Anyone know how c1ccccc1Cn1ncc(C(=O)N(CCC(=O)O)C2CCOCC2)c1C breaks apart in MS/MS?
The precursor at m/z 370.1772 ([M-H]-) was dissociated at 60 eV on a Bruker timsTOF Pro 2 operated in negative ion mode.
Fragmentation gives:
91.0558 100
171.0923 50
192.0771 24
169.0770 22
80.0384 12
79.0307 11
108.0331 10
156.0686 6
